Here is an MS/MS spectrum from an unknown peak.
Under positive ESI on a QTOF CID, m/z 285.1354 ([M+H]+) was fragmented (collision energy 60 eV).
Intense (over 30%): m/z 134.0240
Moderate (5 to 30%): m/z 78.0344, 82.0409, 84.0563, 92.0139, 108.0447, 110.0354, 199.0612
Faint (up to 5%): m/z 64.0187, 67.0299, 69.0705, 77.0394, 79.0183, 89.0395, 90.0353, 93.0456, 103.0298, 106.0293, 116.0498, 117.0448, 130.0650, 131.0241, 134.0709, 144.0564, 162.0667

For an [M+H]+ ion, the uncharged species has mass 285.1354 - 1.0073 = 284.1281 Da.
Formula: C15H16N4O2, +2.8 ppm, RDBE 10 (one of 26 candidates at 10 ppm).
Key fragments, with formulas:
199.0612 C10H7N4O+, loss of C5H10O
134.0240 C7H4NO2+, loss of C8H13N3
110.0354 C4H4N3O+, loss of C11H13NO
92.0139 C5H2NO+, loss of C10H15N3O
84.0563 C3H6N3+, loss of C12H11NO2
82.0409 C3H4N3+, loss of C12H13NO2
78.0344 C5H4N+, loss of C10H13N3O2
Which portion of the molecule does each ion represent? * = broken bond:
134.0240 *C(=O)c1cc(C#N)oc1C
110.0354 *C(=O)Nc1ccnn1*
92.0139 *c1cc(C#N)oc1*
84.0563 *Nc1ccnn1*
Record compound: 5-cyano-N-[1-(1-cyclopropylethyl)-1H-pyrazol-5-yl]-2-methylfuran-3-carboxamide [C15H16N4O2] Cc1oc(C#N)cc1C(=O)Nc1ccnn1C(C)C1CC1
